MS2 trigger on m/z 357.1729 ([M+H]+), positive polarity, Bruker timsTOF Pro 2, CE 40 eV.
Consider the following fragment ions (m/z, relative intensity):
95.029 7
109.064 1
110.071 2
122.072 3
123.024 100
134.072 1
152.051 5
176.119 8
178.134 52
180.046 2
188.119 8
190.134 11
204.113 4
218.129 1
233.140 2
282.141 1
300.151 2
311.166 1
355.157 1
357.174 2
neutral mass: 356.1649
precursor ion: C19H22FN4O2+
fragments: 190.134 C11H16N3+, 176.119 C10H14N3+, 123.024 C7H4FO+
formula: C19H21FN4O2
rdbe: 11
groups: amide, aniline nitrogen, benzene ring, pyridine, piperidine, aryl fluoride
smiles: O=C(CNC(=O)c1ccc(F)cc1)Nc1ccc(N2CCCCC2)nc1
